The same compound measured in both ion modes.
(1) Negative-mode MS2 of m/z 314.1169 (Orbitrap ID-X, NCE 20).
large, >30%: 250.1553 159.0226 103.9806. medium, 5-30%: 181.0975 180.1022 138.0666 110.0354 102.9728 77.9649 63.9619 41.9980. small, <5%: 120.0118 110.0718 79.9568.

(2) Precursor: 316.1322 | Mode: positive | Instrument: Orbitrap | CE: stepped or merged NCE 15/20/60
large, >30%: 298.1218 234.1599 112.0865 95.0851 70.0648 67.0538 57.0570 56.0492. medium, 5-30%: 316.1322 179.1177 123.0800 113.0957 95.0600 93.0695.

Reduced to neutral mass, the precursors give 315.1242 from 314.1169 as [M-H]-; 315.1249 from 316.1322 as [M+H]+.
formula	C13H21N3O4S
fragments	from the [M+H]+ precursor, 298.1218 C13H20N3O3S+; 95.0851 C7H11+; 67.0538 C5H7+; 57.0570 C3H7N+; 56.0492 C3H6N+
smiles	CC1CCC(O)(c2nc(CS(=O)(=O)NC3CC3)no2)CC1
